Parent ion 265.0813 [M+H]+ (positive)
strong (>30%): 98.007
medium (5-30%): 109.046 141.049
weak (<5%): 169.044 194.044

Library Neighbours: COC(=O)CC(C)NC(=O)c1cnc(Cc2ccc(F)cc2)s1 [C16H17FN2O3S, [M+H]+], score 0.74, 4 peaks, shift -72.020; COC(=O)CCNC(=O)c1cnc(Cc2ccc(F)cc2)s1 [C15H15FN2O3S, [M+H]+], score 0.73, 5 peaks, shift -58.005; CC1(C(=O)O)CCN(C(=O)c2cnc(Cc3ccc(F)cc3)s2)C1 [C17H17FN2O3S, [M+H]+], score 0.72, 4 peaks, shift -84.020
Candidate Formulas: C13H13FN2OS (+2.9 ppm), C18H10F2 (-3.9 ppm), C11H15F2O3P (+5.1 ppm); 33 CHNOPSFCl formulas within 10 ppm
Formula: C13H13FN2OS
Fragments: 194.044 C10H9FNS+, 141.049 C6H9N2S+, 109.046 C7H6F+
Smiles: c1(Cc2ncc(C(=O)NCC)s2)ccc(F)cc1
Instrument: Bruker timsTOF Pro 2
Collision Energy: 40 eV
Ccs: 162.7
